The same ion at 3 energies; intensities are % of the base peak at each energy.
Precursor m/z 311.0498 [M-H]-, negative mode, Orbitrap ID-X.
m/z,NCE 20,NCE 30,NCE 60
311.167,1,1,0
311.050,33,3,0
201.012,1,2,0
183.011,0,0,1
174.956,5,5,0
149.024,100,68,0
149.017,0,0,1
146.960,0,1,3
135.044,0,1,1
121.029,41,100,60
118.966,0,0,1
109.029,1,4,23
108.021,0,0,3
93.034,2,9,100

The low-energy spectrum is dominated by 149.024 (C8H5O3-), the high-energy spectrum by 93.034 (C6H5O-).
fragments	149.024 C8H5O3-, 121.029 C7H5O2-, 109.029 C6H5O2-, 93.034 C6H5O-
formula	C16H12N2O3S
smiles	O=C(Nc1ccc2ncsc2c1)C1COc2ccccc2O1
